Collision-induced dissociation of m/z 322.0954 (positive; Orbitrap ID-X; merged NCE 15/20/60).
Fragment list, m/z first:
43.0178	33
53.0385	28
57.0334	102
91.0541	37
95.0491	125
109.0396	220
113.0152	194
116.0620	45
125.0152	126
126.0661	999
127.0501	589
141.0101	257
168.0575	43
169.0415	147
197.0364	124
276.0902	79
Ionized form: [M+H]+
What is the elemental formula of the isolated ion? C15H17ClN3O3+
State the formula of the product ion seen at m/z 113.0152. C6H6Cl+
Formula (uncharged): C15H16ClN3O3
Ring/double-bond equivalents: 9
Substructures: carboxylic acid; amide; benzene ring; pyrazole; aryl chloride
Enter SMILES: CCC(NC(=O)c1cc(C)[nH]n1)(C(=O)O)c1ccc(Cl)cc1
